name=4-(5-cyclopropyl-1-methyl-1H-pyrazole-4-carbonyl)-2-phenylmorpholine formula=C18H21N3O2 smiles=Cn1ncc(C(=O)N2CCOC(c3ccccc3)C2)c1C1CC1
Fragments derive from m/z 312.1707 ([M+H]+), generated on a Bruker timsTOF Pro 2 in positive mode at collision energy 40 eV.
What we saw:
80.0508 (77), 91.0553 (33), 93.0457 (26), 93.0581 (44), 94.0661 (152), 95.0630 (21), 105.0457 (64), 106.0535 (54), 121.0768 (999), 123.0564 (37), 149.0715 (830), 225.1394 (51)
